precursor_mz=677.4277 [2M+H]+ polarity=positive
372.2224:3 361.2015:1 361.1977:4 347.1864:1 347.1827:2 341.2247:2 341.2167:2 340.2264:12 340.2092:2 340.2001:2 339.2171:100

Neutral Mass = 338.2107
Formula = C20H26N4O
Rdbe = 10
Instrument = Bruker timsTOF Pro 2
Collision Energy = 20 eV
Ccs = 255.1
